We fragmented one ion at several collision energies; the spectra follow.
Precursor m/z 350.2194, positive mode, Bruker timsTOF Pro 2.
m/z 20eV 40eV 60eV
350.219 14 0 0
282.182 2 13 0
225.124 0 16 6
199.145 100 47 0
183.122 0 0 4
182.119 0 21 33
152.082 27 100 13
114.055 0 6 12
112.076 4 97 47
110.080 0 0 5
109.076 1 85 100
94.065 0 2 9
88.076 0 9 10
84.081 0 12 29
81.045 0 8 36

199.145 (C10H19N2O2+) dominates at low energy and 109.076 (C6H9N2+) at high energy.
1. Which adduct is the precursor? [M+H]+
2. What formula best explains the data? C17H27N5O3
3. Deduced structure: O=C(NCCCn1cccn1)N1CCC(C(=O)N2CCOCC2)CC1
